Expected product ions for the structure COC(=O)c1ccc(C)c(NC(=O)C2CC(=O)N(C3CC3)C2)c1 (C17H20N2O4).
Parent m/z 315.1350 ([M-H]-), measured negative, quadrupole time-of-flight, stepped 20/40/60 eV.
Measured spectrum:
{"peaks": [[315.136, 100], [246.077, 18], [228.066, 3], [218.081, 4], [214.088, 3], [200.071, 3], [164.072, 28], [155.074, 5], [149.048, 17], [138.056, 4], [105.059, 29]]}
CCS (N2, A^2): 183.4
